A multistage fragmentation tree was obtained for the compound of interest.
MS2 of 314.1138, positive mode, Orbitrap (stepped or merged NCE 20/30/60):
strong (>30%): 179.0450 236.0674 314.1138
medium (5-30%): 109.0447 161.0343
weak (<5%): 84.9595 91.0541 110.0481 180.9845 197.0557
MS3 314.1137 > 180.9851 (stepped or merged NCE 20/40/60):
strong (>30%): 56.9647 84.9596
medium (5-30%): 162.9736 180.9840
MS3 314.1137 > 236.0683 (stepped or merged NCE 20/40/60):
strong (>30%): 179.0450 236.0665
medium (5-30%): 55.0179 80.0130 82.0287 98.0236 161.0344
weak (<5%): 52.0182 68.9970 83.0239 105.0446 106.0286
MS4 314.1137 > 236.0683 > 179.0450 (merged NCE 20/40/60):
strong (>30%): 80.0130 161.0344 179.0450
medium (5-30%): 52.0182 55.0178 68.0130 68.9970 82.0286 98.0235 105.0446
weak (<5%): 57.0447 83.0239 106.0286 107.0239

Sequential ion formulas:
C16H16N3O4+ -(C6H6)-> C10H10N3O4+ -(C2H3NO)-> C8H7N2O3+
{"adduct": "[M+H]+", "formula": "C16H15N3O4", "smiles": "Cn1c(=O)c2c(=O)c(Cc3ccccc3)c(O)[nH]c2n(C)c1=O"}
